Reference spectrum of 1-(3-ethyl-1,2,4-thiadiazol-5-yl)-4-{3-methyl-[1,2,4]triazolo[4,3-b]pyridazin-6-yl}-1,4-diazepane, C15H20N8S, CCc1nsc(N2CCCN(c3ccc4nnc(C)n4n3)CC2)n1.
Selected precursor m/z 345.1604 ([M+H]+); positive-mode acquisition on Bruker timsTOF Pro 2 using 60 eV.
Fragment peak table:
{"mz": 113.0175, "i": 0.16} C4H5N2S+
{"mz": 134.0602, "i": 0.11} C6H6N4+
{"mz": 135.0673, "i": 1.00} C6H7N4+
{"mz": 141.0492, "i": 0.10} C6H9N2S+
{"mz": 142.0435, "i": 0.11} C5H8N3S+
{"mz": 160.0625, "i": 0.13} C7H6N5+
{"mz": 162.0778, "i": 0.66} C7H8N5+
{"mz": 176.0934, "i": 0.15} C8H10N5+
{"mz": 188.0935, "i": 0.12} C9H10N5+
{"mz": 190.1090, "i": 0.19} C9H12N5+
{"mz": 258.1460, "i": 0.28}
CCS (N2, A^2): 172.9
